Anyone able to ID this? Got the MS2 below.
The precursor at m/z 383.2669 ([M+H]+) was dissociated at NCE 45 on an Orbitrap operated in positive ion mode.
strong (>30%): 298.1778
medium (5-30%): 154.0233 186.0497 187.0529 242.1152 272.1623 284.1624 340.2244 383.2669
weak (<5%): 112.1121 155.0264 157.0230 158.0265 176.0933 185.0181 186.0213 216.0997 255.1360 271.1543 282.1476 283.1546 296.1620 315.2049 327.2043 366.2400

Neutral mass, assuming [M+H]+: 383.2669 - 1.0073 = 382.2596 Da.
Within 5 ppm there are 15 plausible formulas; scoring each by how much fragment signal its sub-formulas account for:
C17H39N2O5P -0.1 ppm, 81%
C22H33F3N2 +0.1 ppm, 83%
C20H30N8 +0.7 ppm, 84%
C17H39FN4S2 -1.0 ppm, 81%
m/z 176.0933 fits C20H30N8 (as C8H10N5+) and rules out C22H33F3N2.
The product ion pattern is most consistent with C20H30N8 (mass error +0.7 ppm, RDBE 10).
Explained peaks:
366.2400 C20H28N7+, loss of ammonia (H3N)
340.2244 C18H26N7+, loss of C2H5N
298.1778 C15H20N7+, loss of C5H11N
296.1620 C15H18N7+, loss of C5H13N
284.1624 C14H18N7+, loss of C6H13N
272.1623 C13H18N7+, loss of C7H13N
242.1152 C11H12N7+, loss of C9H19N
112.1121 C7H14N+, loss of C13H17N7
Rough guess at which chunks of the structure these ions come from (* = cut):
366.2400 *CCN(CC(*)C(C)C)c1nc(Nc2cc(C(C)(C)C)[nH]n2)c2cc[nH]c2n1
340.2244 *C(CN(*)c1nc(Nc2cc(C(C)(C)C)[nH]n2)c2cc[nH]c2n1)C(C)C
272.1623 *N(*)c1nc(Nc2cc(C(C)(C)C)[nH]n2)c2cc[nH]c2n1
112.1121 *CCNC(C*)C(C)C
The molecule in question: spastazoline (C20H30N8), SMILES CC(C)C1CN(c2nc(Nc3cc(C(C)(C)C)[nH]n3)c3cc[nH]c3n2)CCN1.
